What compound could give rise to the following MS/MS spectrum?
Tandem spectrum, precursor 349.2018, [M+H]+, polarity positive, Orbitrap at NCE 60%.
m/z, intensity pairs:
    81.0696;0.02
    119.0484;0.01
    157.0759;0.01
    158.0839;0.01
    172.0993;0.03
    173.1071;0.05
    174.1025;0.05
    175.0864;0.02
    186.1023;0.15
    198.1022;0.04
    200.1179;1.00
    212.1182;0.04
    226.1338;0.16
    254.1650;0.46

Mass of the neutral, [M+H]+ basis: 349.2018 - 1.0073 = 348.1945 Da
Considering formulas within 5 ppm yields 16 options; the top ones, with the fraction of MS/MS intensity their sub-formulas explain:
C11H22F2N10O -0.3 ppm, 97%
C21H24N4O -1.4 ppm, 100%
C14H21FN10 +3.0 ppm, 99%
C18H25FN4O2 -4.7 ppm, 100%
Coverage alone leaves C21H24N4O and C18H25FN4O2 tied. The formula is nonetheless C21H24N4O (-1.4 ppm, RDBE 12).
Major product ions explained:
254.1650 C16H20N3+, loss of C5H5NO
226.1338 C14H16N3+, loss of C7H9NO
212.1182 C13H14N3+, loss of C8H11NO
200.1179 C12H14N3+, loss of C9H11NO
186.1023 C11H12N3+, loss of C10H13NO
174.1025 C10H12N3+, loss of C11H13NO
173.1071 C11H13N2+, loss of C10H12N2O
Fragment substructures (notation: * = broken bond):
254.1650 *CC1CCCN(c2ccc3c(C)cc(C)nc3n2)C1
174.1025 *N(*)c1ccc2c(C)cc(C)nc2n1
The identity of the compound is c1cc2c(C)cc(C)nc2nc1N1CCCC(COc2ccncc2)C1, formula C21H24N4O.
